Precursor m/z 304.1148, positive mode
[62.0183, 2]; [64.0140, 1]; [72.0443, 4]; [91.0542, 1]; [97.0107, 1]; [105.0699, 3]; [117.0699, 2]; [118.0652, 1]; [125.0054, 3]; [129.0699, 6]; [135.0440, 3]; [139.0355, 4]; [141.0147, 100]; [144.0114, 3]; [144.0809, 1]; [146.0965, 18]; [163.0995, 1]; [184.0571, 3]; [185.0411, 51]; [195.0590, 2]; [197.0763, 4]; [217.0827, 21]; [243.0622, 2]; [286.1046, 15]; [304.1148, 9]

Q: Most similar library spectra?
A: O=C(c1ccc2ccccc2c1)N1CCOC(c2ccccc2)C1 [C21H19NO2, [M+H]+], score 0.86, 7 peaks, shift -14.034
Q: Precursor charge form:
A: [M+H]+
Q: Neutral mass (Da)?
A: 303.1071
Q: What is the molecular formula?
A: C17H15F2NO2
Q: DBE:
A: 10
Q: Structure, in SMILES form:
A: O=C(c1c(F)cccc1F)N1CCOC(c2ccccc2)C1
Q: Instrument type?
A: Orbitrap ID-X
Q: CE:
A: 30% (normalized)
